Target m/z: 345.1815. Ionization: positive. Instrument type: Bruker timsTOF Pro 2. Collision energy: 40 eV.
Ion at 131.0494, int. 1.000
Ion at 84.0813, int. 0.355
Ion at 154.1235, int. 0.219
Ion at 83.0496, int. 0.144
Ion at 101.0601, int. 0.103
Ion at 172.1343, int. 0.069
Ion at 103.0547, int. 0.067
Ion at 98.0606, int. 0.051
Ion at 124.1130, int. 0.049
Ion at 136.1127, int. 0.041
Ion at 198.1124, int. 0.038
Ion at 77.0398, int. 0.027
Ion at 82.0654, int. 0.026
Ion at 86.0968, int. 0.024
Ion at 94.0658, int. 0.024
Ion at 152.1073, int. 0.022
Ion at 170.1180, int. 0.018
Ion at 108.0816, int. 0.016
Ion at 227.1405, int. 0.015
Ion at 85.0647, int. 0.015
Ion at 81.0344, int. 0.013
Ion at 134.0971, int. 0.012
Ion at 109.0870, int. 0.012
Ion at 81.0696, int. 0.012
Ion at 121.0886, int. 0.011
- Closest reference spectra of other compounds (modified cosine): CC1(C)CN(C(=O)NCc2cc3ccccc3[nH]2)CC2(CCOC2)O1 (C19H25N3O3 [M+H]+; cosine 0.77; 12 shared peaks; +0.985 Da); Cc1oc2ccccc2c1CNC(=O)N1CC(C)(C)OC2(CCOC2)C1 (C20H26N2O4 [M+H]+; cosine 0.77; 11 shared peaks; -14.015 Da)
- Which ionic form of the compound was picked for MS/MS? [M+H]+
- Neutral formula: C19H24N2O4
- Which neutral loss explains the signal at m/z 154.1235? C10H9NO3
- SMILES: c1cccc2occ(CNC(=O)N3CC(C)(C)OC4(CCOC4)C3)c12
